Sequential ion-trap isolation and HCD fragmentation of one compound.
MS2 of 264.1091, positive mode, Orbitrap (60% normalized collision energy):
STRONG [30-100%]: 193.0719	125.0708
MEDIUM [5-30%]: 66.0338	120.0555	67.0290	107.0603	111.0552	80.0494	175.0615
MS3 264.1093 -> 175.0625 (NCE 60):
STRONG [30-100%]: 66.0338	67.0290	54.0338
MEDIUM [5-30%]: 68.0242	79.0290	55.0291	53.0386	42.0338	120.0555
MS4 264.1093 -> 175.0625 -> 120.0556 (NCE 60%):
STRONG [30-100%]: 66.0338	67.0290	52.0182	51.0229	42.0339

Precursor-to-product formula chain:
C11H14N5O3+ -(C3H7NO2)-> C8H7N4O+ -(C2HNO)-> C6H6N3+
adduct	[M+H]+
formula	C11H13N5O3
smiles	O=C(c1nc2nc(C)cc(C)n2n1)N(C)CC(=O)O
